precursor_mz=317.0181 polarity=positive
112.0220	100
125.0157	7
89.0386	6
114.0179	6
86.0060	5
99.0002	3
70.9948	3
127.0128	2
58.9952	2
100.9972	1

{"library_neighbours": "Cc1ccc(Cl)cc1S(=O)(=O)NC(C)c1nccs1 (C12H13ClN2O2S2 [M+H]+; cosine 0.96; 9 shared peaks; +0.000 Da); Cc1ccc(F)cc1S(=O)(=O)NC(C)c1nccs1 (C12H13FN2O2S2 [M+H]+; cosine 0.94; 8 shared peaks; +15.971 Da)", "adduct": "[M+H]+", "neutral_mass": "316.0107", "formula": "C12H13ClN2O2S2", "fragments": "125.0157 C7H6Cl+, 112.0220 C5H6NS+, 89.0386 C7H5+", "diagnostic_ions": "125.0157 = chlorobenzyl", "smiles": "Cc1cccc(Cl)c1S(=O)(=O)NC(C)c1nccs1", "instrument": "Bruker timsTOF Pro 2", "collision_energy": "60 eV", "ccs": "163.1"}
